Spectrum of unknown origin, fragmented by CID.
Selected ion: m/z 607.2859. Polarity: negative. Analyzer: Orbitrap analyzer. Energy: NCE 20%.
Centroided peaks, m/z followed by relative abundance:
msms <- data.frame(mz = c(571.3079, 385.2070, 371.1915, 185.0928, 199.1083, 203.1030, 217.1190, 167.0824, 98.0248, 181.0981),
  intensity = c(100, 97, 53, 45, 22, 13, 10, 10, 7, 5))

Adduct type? [M+Cl]-
Neutral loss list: ClH (hydrogen chloride) to 571.3079
Q: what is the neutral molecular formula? C25H44N6O9
Any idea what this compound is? Desferrioxamine X1
Propose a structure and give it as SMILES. C1CC(=O)NCCCCN(O)C(=O)CCC(=O)NCCCCN(O)C(=O)CCC(=O)NCCCCCN(O)C1=O
